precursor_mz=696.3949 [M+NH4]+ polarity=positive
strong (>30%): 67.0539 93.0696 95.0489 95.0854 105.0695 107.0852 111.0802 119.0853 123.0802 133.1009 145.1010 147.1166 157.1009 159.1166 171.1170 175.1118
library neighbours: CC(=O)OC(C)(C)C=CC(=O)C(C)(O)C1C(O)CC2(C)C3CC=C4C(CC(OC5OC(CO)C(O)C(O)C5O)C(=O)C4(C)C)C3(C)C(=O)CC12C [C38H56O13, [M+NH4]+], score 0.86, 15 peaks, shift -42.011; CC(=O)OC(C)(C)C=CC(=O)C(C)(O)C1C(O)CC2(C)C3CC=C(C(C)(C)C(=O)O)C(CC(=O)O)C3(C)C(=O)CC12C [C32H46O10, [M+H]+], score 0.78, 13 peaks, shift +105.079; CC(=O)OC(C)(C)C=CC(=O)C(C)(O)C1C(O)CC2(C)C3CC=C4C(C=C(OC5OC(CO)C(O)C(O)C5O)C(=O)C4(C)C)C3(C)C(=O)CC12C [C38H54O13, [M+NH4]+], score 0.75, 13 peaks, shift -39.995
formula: C36H54O12
fragments: 147.1166 C11H15+; 145.1010 C11H13+; 123.0802 C8H11O+; 111.0802 C7H11O+; 105.0695 C8H9+
np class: Terpenoids > Triterpenoids > Cucurbitane triterpenoids
groups: ketone; alcohol; glycoside; steroid-type tetracycle
smiles: CC(C)(O)C=CC(=O)C(C)(O)C1C(O)CC2(C)C3CC=C4C(CC(OC5OC(CO)C(O)C(O)C5O)C(=O)C4(C)C)C3(C)C(=O)CC12C
name: arvenin III
reported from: Picrorhiza kurrooa, Bryonia cretica
instrument: Orbitrap ID-X
collision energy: 60% (normalized)
